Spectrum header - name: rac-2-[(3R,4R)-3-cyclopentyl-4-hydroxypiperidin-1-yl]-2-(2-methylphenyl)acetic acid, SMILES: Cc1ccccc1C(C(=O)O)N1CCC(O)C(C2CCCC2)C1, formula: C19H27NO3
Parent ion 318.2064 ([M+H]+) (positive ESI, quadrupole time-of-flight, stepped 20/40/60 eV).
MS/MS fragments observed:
m/z,Height (%)
77.0391,19.1
79.0549,3.8
81.0704,2.5
84.0813,2.7
91.0547,15.8
93.0703,34.4
103.0546,29.2
105.0702,2.9
121.0652,23.2
131.0493,5.6
149.0600,30.3
152.1437,27.5
170.1544,6.5
272.2014,4.2
300.1960,25.1
318.2068,100.0
